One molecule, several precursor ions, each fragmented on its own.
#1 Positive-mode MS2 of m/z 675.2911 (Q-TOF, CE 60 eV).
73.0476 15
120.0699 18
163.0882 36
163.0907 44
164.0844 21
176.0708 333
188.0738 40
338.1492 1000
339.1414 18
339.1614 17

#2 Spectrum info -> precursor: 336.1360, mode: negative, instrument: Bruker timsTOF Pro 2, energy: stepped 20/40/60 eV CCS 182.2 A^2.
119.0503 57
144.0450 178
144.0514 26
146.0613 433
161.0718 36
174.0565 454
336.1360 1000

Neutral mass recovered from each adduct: 337.1419 from 675.2911 as [2M+H]+, 337.1433 from 336.1360 as [M-H]-.
Formula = C19H19N3O3
Fragments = from the [2M+H]+ precursor, 338.1492 C19H20N3O3+; 176.0708 C10H10NO2+; 163.0882 C9H11N2O+
Smiles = CC(NC(=O)C1CC1c1cccnc1)c1ccc2c(c1)NC(=O)CO2
